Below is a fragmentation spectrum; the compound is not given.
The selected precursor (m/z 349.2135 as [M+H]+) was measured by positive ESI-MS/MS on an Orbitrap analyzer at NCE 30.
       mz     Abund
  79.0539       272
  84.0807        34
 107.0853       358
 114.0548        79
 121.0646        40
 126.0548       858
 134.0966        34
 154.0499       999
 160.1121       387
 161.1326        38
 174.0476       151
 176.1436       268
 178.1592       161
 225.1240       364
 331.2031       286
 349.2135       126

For [M+H]+ the neutral molecule weighs 349.2135 - 1.0073 = 348.2062.
15 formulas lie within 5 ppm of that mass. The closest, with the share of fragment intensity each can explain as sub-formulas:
C12H28N8O2S +1.8 ppm, 64%
C19H28N2O4 +3.8 ppm, 97%
C17H30F2N2OS +4.4 ppm, 66%
No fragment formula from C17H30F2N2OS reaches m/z 126.0548, yet C19H28N2O4 explains it as C6H8NO2+.
Fragment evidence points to C19H28N2O4; deviation +3.8 ppm, 7 rings plus double bonds.
Candidate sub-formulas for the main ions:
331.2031 C19H27N2O3+, loss of water (H2O)
225.1240 C11H17N2O3+, loss of C8H12O
178.1592 C12H20N+, loss of C7H9NO4
176.1436 C12H18N+, loss of C7H11NO4
160.1121 C11H14N+, loss of C8H15NO4
154.0499 C7H8NO3+, loss of C12H21NO
126.0548 C6H8NO2+, loss of C13H21NO2
107.0853 C8H11+, loss of C11H18N2O4
79.0539 C6H7+, loss of C13H22N2O4
Candidate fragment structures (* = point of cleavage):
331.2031 *C(C)(C)CN(CC1(*)CC2CCC1C2)C(=O)COCc1cc(C)on1
225.1240 *N(CC(*)(C)C)C(=O)COCc1cc(C)on1
154.0499 *C(=O)COCc1cc(C)on1
126.0548 *COCc1cc(C)on1
ID: Cc1cc(COCC(=O)N2CC(C)(C)OC3(CC4CCC3C4)C2)no1  FORMULA: C19H28N2O4
